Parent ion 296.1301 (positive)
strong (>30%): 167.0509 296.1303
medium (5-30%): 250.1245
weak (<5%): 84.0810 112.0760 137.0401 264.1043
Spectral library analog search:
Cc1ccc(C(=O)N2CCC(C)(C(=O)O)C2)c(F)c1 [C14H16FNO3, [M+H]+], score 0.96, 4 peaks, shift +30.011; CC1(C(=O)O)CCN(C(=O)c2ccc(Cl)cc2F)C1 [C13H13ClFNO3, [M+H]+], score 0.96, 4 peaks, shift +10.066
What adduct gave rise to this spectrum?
[M+H]+
MONOISOTOPIC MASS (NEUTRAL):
295.1220
So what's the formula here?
C15H18FNO4
Putative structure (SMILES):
c1(F)ccc(C(=O)N2CCC(C)(C(=O)O)C2)cc1COC
Instrument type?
Bruker timsTOF Pro 2
Energy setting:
20 eV
Collision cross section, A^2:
167.5
